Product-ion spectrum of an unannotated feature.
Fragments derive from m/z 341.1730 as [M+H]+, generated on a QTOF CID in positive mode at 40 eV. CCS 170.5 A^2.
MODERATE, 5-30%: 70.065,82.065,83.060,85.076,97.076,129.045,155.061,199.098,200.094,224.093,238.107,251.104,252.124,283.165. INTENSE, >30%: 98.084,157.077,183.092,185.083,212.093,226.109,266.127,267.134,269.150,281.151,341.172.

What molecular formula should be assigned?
C17H20N6O2
Substructure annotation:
amide; methoxy; aniline nitrogen; benzene ring; piperazine
Report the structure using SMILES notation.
COCC(=O)N1CCN(c2nn3c(C)nnc3c3ccccc23)CC1
Can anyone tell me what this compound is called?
2-methoxy-1-(4-{3-methyl-[1,2,4]triazolo[3,4-a]phthalazin-6-yl}piperazin-1-yl)ethan-1-one
